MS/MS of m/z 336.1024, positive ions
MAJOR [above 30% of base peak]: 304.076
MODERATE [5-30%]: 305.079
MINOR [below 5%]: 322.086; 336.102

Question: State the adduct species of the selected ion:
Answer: [M+H]+
Question: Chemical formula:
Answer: C15H17N3O4S
Question: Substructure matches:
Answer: ester, methoxy, sulfonamide, benzene ring, pyrazole
Question: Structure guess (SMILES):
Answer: COC(=O)c1cc(NS(=O)(=O)c2ccc3c(c2)CCC3)n(C)n1
Question: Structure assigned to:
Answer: methyl 5-(2,3-dihydro-1H-indene-5-sulfonamido)-1-methyl-1H-pyrazole-3-carboxylate
Question: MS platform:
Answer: Bruker timsTOF Pro 2
Question: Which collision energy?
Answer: 20 eV
Question: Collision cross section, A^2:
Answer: 180.0
